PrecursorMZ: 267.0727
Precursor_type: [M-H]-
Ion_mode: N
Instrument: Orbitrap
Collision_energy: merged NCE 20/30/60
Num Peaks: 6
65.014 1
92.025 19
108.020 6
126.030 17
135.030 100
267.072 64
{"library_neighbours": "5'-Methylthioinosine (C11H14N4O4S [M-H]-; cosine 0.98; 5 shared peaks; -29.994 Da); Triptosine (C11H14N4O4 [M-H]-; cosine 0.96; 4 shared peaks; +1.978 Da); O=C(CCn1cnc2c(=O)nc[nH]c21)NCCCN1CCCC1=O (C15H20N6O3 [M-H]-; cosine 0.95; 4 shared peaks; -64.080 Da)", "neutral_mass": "268.0808", "candidate_formulas": "C13H17ClN2S (-0.5 ppm), C11H19ClFO2P (+1.7 ppm), C5H12F4N4O4 (+1.9 ppm), C10H12N4O5 (-3.0 ppm), C9H18FN2O2PS (-4.1 ppm); 15 CHNOPSFCl formulas within 5 ppm", "formula": "C10H12N4O5", "groups": "alcohol, imidazole, pyrimidine", "name": "inosine", "smiles": "O=c1nc[nH]c2c1ncn2C1OC(CO)C(O)C1O", "reported_from": "Homo sapiens, Fritillaria thunbergii, Escherichia coli, Caenorhabditis elegans, among others"}
